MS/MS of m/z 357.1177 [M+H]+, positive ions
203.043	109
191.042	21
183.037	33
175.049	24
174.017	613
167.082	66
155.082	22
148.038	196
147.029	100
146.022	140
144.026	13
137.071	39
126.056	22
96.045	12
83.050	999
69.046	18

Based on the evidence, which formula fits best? C15H15F3N4O3. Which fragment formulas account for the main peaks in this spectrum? 203.043 C8H6F3N2O+; 174.017 C7H3F3NO+; 148.038 C6H5F3N+; 146.022 C6H3F3N+; 83.050 C5H7O+. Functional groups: amide; pyridine; trifluoromethyl. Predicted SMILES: Cc1noc(C2OCCC2CNC(=O)c2ccncc2C(F)(F)F)n1. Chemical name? N-{[(2S,3S)-2-(3-methyl-1,2,4-oxadiazol-5-yl)oxolan-3-yl]methyl}-3-(trifluoromethyl)pyridine-4-carboxamide. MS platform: Bruker timsTOF Pro 2. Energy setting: 40 eV. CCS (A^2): 177.6.
